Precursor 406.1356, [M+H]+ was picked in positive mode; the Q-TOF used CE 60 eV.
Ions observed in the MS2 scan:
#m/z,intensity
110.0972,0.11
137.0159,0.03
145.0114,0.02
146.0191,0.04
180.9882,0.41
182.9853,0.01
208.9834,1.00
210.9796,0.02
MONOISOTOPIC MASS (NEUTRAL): 405.1278. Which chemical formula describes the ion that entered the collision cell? C20H25ClN3O2S+. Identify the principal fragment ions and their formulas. 208.9834 C10H6ClOS+, 180.9882 C9H6ClS+, 110.0972 C7H12N+. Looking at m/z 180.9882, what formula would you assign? C9H6ClS+. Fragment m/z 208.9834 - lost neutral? C10H19N3O. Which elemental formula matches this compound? C20H24ClN3O2S. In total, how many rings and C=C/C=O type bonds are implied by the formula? 10. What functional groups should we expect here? amide; tertiary amine; benzene ring; piperidine; pyrrolidine; thiophene; aryl chloride. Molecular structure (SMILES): Cc1ccc2c(Cl)c(C(=O)N3CCC(N4CCCC4C(N)=O)CC3)sc2c1. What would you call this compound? 1-[1-(3-chloro-6-methyl-1-benzothiophene-2-carbonyl)piperidin-4-yl]pyrrolidine-2-carboxamide.
